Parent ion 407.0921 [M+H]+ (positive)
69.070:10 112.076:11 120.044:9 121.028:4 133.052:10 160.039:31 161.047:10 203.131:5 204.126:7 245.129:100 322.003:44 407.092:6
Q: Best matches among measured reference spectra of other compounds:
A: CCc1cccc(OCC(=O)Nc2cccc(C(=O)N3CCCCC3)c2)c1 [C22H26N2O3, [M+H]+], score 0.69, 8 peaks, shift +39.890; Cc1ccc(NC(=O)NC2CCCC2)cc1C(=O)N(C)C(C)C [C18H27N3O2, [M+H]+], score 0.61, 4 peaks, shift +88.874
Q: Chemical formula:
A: C20H20Cl2N2O3
Q: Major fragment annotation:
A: 322.003 C15H10Cl2NO3+, 245.129 C14H17N2O2+, 204.126 C12H16N2O+, 160.039 C9H6NO2+, 120.044 C7H6NO+, 112.076 C6H10NO+, 69.070 C5H9+
Q: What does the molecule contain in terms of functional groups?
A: amide, benzene ring, piperidine, aryl chloride
Q: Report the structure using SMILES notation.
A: C1CCCCN1C(=O)c1ccc(NC(=O)COc2ccc(Cl)cc2Cl)cc1
Q: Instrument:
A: Orbitrap ID-X
Q: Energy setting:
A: NCE 45
